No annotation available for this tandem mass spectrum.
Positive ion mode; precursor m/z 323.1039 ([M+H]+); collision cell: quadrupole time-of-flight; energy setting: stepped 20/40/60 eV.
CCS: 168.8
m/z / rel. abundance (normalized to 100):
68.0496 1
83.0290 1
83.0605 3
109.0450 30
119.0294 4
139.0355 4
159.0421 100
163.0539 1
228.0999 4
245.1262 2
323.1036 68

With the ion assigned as [M+H]+, the free molecule has mass 323.1039 - 1.0073 = 322.0966.
The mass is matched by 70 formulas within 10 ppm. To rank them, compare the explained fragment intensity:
C13H17F3N2O2S +1.1 ppm, 100%
C11H14N8O2S +1.8 ppm, 100%
C9H16FN6O4P +3.6 ppm, 100%
C11H11F5N6 +0.3 ppm, 99%
C16H19FN2S2 -2.3 ppm, 99%
The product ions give C13H17F3N2O2S and C11H14N8O2S the same support; formula: C13H17F3N2O2S (+1.1 ppm, RDBE 5).
Annotated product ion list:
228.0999 C12H13F3N+, loss of CH5NO2S
159.0421 C8H6F3+, loss of C5H12N2O2S
139.0355 C8H5F2+, loss of C5H13FN2O2S
119.0294 C8H4F+, loss of C5H14F2N2O2S
109.0450 C7H6F+, loss of C6H12F2N2O2S
83.0605 C4H7N2+, loss of C9H11F3O2S
The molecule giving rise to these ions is FC(F)(F)c1ccc(CN2CCC(NS(C)(=O)=O)C2)cc1 (C13H17F3N2O2S).
